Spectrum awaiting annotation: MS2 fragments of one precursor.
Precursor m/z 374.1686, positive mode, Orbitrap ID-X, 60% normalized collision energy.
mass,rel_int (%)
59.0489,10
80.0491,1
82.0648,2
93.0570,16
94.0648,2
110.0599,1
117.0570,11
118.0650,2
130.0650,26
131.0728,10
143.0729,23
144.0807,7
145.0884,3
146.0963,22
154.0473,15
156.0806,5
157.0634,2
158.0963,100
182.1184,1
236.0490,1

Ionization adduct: [M+H]+
Monoisotopic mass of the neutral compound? 373.1613
Anyone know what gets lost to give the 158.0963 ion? C6H11F3N2O3
Assigned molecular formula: C17H22F3N3O3
What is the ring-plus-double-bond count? 7
Enter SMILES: CC(C)(NC(=O)C(F)(F)F)C(=O)N1CCC(O)(Cc2ccccn2)CC1
